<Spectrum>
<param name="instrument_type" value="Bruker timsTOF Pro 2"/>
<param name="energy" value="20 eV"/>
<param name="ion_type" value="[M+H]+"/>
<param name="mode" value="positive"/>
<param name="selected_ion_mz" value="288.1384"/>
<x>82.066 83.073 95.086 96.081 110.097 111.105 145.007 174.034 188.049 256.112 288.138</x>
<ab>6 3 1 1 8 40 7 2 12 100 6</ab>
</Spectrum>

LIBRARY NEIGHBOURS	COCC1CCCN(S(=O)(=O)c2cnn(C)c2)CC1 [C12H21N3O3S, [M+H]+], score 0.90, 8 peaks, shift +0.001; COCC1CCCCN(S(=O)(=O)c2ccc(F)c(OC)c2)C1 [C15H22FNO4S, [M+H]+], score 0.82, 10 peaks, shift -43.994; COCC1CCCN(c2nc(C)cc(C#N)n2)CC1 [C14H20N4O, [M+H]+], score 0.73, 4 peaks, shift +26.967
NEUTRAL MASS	287.1304
FORMULA	C12H21N3O3S
NEUTRAL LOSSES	CH4O (methanol) to 256.112
SMILES	COCC1CCCN(S(=O)(=O)c2ccnn2C)CC1
